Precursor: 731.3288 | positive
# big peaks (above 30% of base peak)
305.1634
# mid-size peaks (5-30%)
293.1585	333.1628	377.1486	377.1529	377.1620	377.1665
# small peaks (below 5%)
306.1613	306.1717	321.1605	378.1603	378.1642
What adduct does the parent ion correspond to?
[2M+Na]+
State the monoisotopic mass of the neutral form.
354.1692
What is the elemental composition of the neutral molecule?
C19H22N4O3
What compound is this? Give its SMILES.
n1nn(C2CCN(C(=O)c3ccc(C4CCC4)cc3)CC2)cc1C(=O)O
Instrument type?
Bruker timsTOF Pro 2
Collision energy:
40 eV
Collision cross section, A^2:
272.7
